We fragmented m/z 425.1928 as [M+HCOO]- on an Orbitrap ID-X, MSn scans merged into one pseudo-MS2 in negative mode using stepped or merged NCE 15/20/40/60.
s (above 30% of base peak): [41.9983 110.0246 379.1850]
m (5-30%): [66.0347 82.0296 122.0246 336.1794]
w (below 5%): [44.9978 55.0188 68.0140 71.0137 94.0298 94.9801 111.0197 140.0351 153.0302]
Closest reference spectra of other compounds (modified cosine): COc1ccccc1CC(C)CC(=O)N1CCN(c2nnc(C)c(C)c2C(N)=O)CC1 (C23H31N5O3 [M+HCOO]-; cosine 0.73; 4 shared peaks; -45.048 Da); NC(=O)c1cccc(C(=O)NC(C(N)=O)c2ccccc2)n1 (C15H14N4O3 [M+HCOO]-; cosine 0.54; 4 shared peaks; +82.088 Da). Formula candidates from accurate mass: C19H28N2O6 (-0.4 ppm), C12H28N8O4S (-2.2 ppm), C16H29FN2O7 (-3.4 ppm), C20H24N6O2 (-3.9 ppm), C19H31ClF2O3 (+4.3 ppm); 32 CHNOPSFCl formulas within 5 ppm. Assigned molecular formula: C19H28N2O6. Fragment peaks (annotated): 379.1850 C19H27N2O6-, 110.0246 C5H4NO2-, 41.9983 CNO-. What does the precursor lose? CH2O2 (formic acid from the adduct) to 379.1850. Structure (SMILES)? CC(C)=CCCC(C)=CCOCC1OC(n2ccc(=O)[nH]c2=O)C(O)C1O. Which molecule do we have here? Simamycin.
